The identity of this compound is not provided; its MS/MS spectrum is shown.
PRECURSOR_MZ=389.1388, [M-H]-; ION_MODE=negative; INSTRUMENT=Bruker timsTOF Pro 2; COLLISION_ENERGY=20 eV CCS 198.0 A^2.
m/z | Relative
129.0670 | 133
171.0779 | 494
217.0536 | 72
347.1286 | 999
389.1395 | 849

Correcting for [M-H]-, the parent compound comes out at 389.1388 + 1.0073 = 390.1461 Da.
Taking C19H23ClN4O3 from the 132 candidates at 10 ppm (+0.5 ppm error, RDBE 10).
The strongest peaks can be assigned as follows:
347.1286 C17H20ClN4O2-, loss of ketene (C2H2O)
217.0536 C12H10ClN2-, loss of C7H12N2O3
171.0779 C7H11N2O3-, loss of C12H11ClN2
129.0670 C5H9N2O2-, loss of C14H13ClN2O
Solution: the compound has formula C19H23ClN4O3 and SMILES CC(=O)N1CC(O)CC1C(=O)NC(C)c1cnn(-c2ccc(Cl)cc2)c1C.
